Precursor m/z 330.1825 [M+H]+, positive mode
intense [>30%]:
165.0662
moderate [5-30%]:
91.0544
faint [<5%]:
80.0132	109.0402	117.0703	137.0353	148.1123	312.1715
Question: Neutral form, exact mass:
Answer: 329.1739
Question: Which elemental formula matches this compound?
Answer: C18H23N3O3
Question: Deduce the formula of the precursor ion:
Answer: C18H24N3O3+
Question: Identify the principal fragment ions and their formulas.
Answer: 165.0662 C8H9N2O2+, 148.1123 C10H14N+, 91.0544 C7H7+
Question: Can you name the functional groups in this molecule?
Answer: amide, alcohol, benzene ring, pyrazole
Question: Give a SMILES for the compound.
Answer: Cc1c(C(=O)N(C)C(CO)Cc2ccccc2)nn2c1OCCC2
Question: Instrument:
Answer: Bruker timsTOF Pro 2
Question: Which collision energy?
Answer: 40 eV
Question: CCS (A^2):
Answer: 175.8
